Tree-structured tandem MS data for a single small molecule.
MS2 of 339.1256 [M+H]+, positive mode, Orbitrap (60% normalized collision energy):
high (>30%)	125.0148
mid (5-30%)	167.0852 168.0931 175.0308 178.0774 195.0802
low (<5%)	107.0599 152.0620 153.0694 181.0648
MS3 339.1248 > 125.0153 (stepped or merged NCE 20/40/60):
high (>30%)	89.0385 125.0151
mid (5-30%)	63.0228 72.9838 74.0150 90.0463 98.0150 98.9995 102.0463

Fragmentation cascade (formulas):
C20H20ClN2O+ -(C13H14N2O)-> C7H6Cl+
Question: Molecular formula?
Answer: C20H19ClN2O
Question: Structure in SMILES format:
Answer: Clc1ccc(COc2cccc(CNCc3ccccn3)c2)cc1
Question: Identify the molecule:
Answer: N-{3-[(4-chlorobenzyl)oxy]benzyl}-N-(2-pyridinylmethyl)amine
